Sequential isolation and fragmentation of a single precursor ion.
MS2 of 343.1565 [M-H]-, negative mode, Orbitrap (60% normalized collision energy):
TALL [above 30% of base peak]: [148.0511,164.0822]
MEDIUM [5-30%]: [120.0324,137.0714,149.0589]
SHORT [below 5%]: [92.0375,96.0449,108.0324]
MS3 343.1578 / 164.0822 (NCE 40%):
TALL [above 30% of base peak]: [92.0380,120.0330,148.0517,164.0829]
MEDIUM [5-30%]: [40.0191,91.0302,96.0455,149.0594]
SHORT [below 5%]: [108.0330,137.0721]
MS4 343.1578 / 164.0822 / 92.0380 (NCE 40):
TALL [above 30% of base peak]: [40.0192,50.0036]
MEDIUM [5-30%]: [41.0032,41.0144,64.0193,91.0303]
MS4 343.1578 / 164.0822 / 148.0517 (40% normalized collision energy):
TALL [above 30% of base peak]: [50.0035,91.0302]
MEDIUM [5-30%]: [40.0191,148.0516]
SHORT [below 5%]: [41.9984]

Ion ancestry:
C18H20FN4O2-, minus C10H10FNO gives C8H10N3O-, minus C3H6NO gives C5H4N2-
C18H20FN4O2-, minus C10H10FNO gives C8H10N3O-, minus CH4 gives C7H6N3O-
FORMULA	C18H21FN4O2
SMILES	Cc1cc(F)ccc1C(C)NC(=O)Nc1ccc(C(=O)N(C)C)cn1
